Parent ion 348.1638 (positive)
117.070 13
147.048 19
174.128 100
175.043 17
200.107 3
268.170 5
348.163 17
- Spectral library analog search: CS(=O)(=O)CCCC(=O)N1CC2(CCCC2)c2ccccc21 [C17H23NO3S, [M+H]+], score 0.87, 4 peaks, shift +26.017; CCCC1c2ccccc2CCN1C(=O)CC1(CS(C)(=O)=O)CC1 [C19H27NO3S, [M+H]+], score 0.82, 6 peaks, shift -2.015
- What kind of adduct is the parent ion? [M+H]+
- What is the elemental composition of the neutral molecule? C19H25NO3S
- Note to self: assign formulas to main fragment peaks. 268.170 C18H22NO+, 175.043 C7H11O3S+, 174.128 C12H16N+, 147.048 C6H11O2S+, 117.070 C9H9+
- What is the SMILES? CS(=O)(=O)CC1(CC(=O)N(C2CC2)C2Cc3ccccc3C2)CC1
- Which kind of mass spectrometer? Bruker timsTOF Pro 2
- CE: 20 eV
- Collision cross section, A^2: 181.4
